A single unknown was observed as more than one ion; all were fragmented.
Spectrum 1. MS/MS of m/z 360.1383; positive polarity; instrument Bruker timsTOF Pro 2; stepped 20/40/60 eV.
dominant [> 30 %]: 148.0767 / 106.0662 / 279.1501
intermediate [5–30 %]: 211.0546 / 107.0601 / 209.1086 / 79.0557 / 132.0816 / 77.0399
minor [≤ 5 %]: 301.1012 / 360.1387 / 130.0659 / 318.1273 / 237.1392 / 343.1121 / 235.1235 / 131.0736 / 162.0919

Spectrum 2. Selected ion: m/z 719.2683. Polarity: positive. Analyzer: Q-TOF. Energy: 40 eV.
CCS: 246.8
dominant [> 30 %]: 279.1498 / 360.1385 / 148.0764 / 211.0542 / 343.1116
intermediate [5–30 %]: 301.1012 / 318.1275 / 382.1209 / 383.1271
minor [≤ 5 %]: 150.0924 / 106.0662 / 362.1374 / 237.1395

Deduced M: 359.1310 from 360.1383 as [M+H]+, 359.1305 from 719.2683 as [2M+H]+.
What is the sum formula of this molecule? C18H21N3O3S
What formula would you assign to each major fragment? from the [M+H]+ precursor, 279.1501 C18H19N2O+; 209.1086 C14H13N2+; 148.0767 C9H10NO+; 106.0662 C7H8N+; 79.0557 C6H7+
Connectivity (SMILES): CC(=O)Nc1cccc(CN2CCCc3ccc(S(N)(=O)=O)cc32)c1
